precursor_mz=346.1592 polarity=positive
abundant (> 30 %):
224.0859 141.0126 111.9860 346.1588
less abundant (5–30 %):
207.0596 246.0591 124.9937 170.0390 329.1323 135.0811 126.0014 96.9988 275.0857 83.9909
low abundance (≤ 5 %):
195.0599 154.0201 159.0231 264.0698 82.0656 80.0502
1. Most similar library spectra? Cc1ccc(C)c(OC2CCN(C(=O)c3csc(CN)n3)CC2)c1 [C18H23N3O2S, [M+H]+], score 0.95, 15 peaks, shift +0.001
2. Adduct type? [M+H]+
3. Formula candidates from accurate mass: C10H25ClFN7OS (+1.6 ppm), C13H18F3N7O (-1.6 ppm), C18H23N3O2S (+2.4 ppm), C10H19N9O5 (+2.9 ppm); 58 CHNOPSFCl formulas within 10 ppm
4. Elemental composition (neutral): C18H23N3O2S
5. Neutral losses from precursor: H3N (ammonia) to 329.1323
6. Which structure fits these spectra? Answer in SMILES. C1CC(Oc2c(C)cccc2C)CCN1C(=O)c1csc(CN)n1
7. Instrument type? Bruker timsTOF Pro 2
8. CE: stepped 20/40/60 eV
9. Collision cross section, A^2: 185.5
